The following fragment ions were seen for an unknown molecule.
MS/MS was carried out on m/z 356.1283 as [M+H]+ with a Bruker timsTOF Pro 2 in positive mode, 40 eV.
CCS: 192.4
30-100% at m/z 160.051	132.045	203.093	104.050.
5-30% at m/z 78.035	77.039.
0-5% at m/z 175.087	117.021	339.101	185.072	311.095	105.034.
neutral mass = 355.1200
precursor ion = C18H19ClN5O+
fragments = 203.093 C10H11N4O+; 160.051 C8H6N3O+; 132.045 C8H6NO+
diagnostic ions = 77.039 = phenyl
formula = C18H18ClN5O
rdbe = 12
groups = amide; secondary amine; benzene ring; piperazine; aryl chloride
smiles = Cn1nnc2ccc(C(=O)N3CCNCC3c3cccc(Cl)c3)cc21
